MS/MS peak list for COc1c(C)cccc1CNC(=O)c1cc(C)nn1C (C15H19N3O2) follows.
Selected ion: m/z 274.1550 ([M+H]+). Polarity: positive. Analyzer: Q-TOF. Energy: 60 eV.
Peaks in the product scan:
| m/z | rel. int. |
|---|---|
| 77.0393 | 999 |
| 79.0548 | 634 |
| 81.0455 | 531 |
| 91.0549 | 246 |
| 93.0584 | 39 |
| 94.0418 | 29 |
| 95.0609 | 50 |
| 96.0688 | 38 |
| 97.0766 | 77 |
| 103.0547 | 504 |
| 105.0705 | 815 |
| 107.0499 | 21 |
| 109.0401 | 59 |
| 109.0652 | 171 |
| 123.0557 | 86 |
| 136.0763 | 118 |
Ion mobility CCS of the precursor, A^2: 171.3
